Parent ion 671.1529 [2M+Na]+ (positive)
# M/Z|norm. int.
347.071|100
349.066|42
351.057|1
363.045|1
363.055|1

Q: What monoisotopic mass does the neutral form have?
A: 324.0812
Q: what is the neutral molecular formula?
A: C14H17ClN4OS
Q: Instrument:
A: Bruker timsTOF Pro 2
Q: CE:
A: 20 eV
Q: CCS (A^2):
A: 244.2
